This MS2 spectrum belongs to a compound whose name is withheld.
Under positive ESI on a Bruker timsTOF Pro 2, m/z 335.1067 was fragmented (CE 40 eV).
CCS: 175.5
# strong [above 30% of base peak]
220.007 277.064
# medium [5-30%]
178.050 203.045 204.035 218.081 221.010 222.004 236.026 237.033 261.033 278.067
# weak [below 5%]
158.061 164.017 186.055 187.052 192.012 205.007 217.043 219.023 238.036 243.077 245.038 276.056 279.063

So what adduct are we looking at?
[M+H]+
Suggest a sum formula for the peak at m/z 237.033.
C10H9N2O3S+
What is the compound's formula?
C16H18N2O4S
Enter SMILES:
C=CCSc1nc2cc(C(=O)OC)ccc2c(=O)n1CC(C)O
